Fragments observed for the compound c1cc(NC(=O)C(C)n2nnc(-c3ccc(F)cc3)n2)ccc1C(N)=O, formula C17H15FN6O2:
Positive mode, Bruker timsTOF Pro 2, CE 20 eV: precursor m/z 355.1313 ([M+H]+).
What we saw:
(175.087,100)
(327.125,95)
(163.067,88)
(310.099,62)
(282.104,57)
(338.105,34)
(122.040,29)
(299.130,23)
(163.051,22)
(161.072,14)
(165.083,14)
(132.081,9)
CCS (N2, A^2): 182.0
